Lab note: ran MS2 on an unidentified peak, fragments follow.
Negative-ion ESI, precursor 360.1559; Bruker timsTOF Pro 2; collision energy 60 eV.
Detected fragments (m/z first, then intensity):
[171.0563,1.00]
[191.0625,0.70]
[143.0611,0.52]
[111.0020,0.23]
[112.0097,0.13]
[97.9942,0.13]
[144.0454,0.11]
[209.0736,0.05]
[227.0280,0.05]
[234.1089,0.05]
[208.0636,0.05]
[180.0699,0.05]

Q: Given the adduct [M-H]-, what is the neutral mass? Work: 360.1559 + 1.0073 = 361.1632 Da.
Q: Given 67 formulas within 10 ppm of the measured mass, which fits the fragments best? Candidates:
C19H24FN3OS +2.1 ppm, 100%
C17H26F2NO3P +3.7 ppm, 83%
C19H19N7O -5.3 ppm, 82%
Given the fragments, C19H24FN3OS is the most plausible formula (+2.1 ppm; RDBE 9).
Can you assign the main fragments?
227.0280 C12H7N2OS-, loss of C7H16FN
144.0454 C9H6NO-, loss of C10H17FN2S
112.0097 C4H4N2S-, loss of C15H19FNO
111.0020 C4H3N2S-, loss of C15H20FNO
97.9942 C3H2N2S-, loss of C16H21FNO
Bond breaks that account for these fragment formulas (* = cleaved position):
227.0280 *c1csc(NC(=O)CCc2ccccc2*)n1
144.0454 *NC(=O)CCc1ccccc1*
112.0097 *Cc1csc(N*)n1
111.0020 *Cc1csc(N*)n1
Identified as CC1CCN(Cc2csc(NC(=O)CCc3ccccc3F)n2)CC1 (molecular formula C19H24FN3OS).
